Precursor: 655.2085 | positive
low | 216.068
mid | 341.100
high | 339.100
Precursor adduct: [2M+Na]+. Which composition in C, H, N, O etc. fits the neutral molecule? C13H20N2O5S. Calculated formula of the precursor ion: C26H40N4NaO10S2+. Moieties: amide; methoxy; sulfonamide; benzene ring. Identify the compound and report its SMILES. CCS(=O)(=O)N(C)CC(=O)Nc1cc(OC)cc(OC)c1. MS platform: Bruker timsTOF Pro 2. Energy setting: 60 eV. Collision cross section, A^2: 239.0.
